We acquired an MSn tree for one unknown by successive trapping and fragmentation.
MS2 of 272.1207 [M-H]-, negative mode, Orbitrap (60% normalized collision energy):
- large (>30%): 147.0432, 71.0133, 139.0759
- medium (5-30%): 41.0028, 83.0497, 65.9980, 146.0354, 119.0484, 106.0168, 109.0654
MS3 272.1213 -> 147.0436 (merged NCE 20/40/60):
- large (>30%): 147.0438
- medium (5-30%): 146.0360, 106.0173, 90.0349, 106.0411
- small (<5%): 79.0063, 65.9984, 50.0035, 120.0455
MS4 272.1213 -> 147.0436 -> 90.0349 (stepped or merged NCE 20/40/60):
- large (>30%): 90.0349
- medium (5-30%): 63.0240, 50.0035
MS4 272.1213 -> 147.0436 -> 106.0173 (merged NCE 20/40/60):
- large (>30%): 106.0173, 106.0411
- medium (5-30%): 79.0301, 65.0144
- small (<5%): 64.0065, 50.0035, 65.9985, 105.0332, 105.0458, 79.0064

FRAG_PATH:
C12H16F2N3O2- -(C5H11F2O)-> C7H5N3O- -(CHN2O)-> C6H4N-
C12H16F2N3O2- -(C5H11F2O)-> C7H5N3O- -(C2H3N)-> C5H2N2O-
formula: C12H17F2N3O2
smiles: Cc1[nH]nc(C(F)F)c1NC(=O)CC1CCOCC1
